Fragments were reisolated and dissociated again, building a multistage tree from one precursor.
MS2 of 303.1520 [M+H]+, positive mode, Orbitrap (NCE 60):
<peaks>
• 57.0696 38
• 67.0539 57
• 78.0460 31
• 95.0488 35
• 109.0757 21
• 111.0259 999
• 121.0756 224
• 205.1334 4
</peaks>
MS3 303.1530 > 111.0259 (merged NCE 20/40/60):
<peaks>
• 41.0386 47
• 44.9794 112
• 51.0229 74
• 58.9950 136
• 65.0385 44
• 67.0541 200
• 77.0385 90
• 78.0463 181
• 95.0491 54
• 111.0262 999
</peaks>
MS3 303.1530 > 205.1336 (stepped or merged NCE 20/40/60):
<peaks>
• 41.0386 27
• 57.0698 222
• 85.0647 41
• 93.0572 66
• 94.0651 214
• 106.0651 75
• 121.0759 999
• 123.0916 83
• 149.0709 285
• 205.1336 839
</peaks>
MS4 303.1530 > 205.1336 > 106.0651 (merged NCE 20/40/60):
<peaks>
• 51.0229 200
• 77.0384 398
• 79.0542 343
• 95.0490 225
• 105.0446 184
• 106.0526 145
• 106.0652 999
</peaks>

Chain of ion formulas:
C17H23N2OS+ -(C11H16N2O)-> C6H7S+
C17H23N2OS+ -(C5H6S)-> C12H17N2O+ -(C5H9NO)-> C7H8N+
Question: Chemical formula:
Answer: C17H22N2OS
Question: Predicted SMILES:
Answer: Cc1ccc(CNc2cccc(NC(=O)CC(C)C)c2)s1
